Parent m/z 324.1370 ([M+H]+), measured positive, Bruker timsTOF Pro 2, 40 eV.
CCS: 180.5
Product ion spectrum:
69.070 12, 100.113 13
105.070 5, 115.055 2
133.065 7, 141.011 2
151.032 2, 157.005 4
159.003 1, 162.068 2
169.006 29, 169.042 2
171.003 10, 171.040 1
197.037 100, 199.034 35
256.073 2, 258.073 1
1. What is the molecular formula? C17H22ClNO3
2. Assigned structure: C(=O)(Cc1cc(Cl)c2c(c1)OCCCO2)N(C)C(C)C1CC1
